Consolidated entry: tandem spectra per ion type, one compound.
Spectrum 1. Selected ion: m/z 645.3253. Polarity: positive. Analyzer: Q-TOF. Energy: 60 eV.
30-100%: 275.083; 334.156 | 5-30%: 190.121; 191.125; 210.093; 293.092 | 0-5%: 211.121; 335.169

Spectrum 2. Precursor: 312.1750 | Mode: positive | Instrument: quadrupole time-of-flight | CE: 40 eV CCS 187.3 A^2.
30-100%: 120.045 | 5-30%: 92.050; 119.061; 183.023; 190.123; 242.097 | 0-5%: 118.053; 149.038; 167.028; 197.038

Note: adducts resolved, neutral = 311.1680 from 645.3253 as [2M+Na]+; 311.1677 from 312.1750 as [M+H]+.
1. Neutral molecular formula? C15H25N3O2S
2. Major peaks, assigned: from the [M+H]+ precursor, 242.097 C10H16N3O2S+, 190.123 C12H16NO+, 167.028 C7H7N2OS+, 120.045 C7H6NO+, 92.050 C6H6N+
3. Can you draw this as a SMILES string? c1cc(C(=O)N=S(C)(=O)N(C)C)ccc1NCC(C)(C)C
4. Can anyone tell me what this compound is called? N-[(dimethylamino)(methyl)oxo-lambda6-sulfanylidene]-4-[(2,2-dimethylpropyl)amino]benzamide
